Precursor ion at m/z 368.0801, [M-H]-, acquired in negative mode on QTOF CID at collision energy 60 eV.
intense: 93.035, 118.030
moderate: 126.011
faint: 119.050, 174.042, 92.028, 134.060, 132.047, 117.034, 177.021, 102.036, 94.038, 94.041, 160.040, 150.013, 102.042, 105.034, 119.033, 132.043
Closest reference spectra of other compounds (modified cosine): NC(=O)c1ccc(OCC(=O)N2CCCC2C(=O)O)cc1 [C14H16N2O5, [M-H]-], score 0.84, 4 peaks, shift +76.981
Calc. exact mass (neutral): 369.0880
Proposed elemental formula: C19H16ClN3O3
Annotated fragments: 134.060 C8H8NO-, 126.011 C6H5ClN-, 118.030 C7H4NO-
Candidate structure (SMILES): O=C(Cc1noc2ccccc12)NC1CCN(c2ccc(Cl)cc2)C1=O
